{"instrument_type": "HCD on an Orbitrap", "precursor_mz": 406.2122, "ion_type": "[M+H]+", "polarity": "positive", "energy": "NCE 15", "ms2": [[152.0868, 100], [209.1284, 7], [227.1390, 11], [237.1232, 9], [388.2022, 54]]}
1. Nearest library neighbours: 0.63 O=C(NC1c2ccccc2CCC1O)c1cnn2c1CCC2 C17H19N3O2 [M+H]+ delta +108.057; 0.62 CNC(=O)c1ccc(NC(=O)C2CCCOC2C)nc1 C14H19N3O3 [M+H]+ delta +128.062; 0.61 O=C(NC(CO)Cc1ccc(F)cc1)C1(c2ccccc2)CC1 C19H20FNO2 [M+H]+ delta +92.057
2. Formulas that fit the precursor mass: C12H27F4N9S (+0.7 ppm), C18H33Cl2N5O (-3.2 ppm), C21H28FN3O4 (-3.6 ppm), C14H28ClF4N7 (+4.5 ppm); 37 CHNOPSFCl formulas within 5 ppm
3. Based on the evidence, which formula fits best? C21H28FN3O4
4. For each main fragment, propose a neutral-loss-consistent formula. 388.2022 C21H27FN3O3+, 237.1232 C12H17N2O3+, 209.1284 C11H17N2O2+, 152.0868 C9H11FN+
5. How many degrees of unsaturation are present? 9
6. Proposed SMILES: CC1CC(C)CC2(C1)NC(=O)N(CC(=O)NC(C)C(O)c1ccc(F)cc1)C2=O
